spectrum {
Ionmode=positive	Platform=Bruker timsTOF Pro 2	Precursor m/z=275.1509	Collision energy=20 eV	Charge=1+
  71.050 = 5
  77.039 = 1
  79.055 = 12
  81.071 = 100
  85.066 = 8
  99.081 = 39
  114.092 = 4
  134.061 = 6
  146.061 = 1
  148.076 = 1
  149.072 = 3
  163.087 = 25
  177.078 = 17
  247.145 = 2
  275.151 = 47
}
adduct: [M+H]+
formula: C14H18N4O2
smiles: COc1cccc(-c2nnn(CCC3CCCO3)n2)c1
